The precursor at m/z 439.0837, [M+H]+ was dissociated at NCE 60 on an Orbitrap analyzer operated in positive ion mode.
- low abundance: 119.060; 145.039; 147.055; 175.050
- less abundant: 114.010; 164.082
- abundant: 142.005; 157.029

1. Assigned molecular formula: C18H19ClN4O5S
2. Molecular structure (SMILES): COc1ccc(Cl)cc1NS(=O)(=O)c1cc(-c2[nH]ncc2C(=O)N(C)C)oc1C
3. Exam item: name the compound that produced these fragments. 5-{4-[(5-CHLORO-2-METHOXYPHENYL)SULFAMOYL]-5-METHYLFURAN-2-YL}-N,N-DIMETHYL-1H-PYRAZOLE-4-CARBOXAMIDE
